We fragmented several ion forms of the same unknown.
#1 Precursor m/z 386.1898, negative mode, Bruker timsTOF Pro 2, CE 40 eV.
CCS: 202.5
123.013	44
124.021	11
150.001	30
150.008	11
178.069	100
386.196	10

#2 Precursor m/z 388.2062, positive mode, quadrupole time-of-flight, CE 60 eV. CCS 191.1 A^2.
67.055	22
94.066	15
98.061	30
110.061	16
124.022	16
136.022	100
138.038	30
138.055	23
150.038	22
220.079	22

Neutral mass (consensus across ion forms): 387.1971 from 386.1898 as [M-H]-; 387.1989 from 388.2062 as [M+H]+
Determine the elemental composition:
C21H29N3O2S
MS2 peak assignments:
from the [M-H]- precursor, 178.069 C10H12NS-; 150.001 C7H4NOS-; 124.021 C6H6NS-; 123.013 C6H5NS-
Deduced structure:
CC1CCN(C(=O)C2CCN(C(=O)N3CCCC3)CC2)c2ccccc2S1
